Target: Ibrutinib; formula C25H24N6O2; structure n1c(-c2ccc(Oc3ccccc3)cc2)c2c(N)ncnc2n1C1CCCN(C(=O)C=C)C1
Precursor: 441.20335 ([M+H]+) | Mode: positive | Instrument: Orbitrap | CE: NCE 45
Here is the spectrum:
| Ion m/z | Intensity |
| ----- | ----- |
| 84.08028 | 1.00 |
| 138.09080 | 0.87 |
| 304.11902 | 0.46 |
| 55.01753 | 0.06 |
| 84.04391 | 0.03 |
| 56.04913 | 0.02 |
